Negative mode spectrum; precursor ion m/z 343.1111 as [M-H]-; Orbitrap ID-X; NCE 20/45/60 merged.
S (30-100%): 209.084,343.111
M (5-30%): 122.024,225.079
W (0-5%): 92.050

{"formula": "C18H20N2O3S", "smiles": "Cc1cccc(C(=O)Nc2ccc(S(=O)(=O)N3CCCC3)cc2)c1"}
